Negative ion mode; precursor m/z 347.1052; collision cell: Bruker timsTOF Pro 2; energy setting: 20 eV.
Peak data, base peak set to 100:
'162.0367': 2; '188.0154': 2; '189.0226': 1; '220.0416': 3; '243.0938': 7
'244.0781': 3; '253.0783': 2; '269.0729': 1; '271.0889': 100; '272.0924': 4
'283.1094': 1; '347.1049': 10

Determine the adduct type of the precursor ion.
[M-H]-
What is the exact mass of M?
348.1121
Looking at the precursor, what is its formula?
C17H16FN2O5-
Fragment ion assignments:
271.0889 C15H12FN2O2-, 243.0938 C14H12FN2O-
State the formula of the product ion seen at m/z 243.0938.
C14H12FN2O-
What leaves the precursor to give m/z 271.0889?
C2H4O3
Anyone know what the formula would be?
C17H17FN2O5
How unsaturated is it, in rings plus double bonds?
10
Which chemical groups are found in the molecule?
carboxylic acid, amide, methoxy, benzene ring, pyrrolidine, aryl fluoride
What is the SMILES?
COCC1(C(=O)O)CCCN1C(=O)c1ncoc1-c1ccc(F)cc1
